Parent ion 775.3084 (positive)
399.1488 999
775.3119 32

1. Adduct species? [2M+Na]+
2. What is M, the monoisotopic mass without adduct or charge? 376.1587
3. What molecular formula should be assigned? C23H21FN2O2
4. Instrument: Bruker timsTOF Pro 2
5. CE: 20 eV
6. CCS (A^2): 276.0
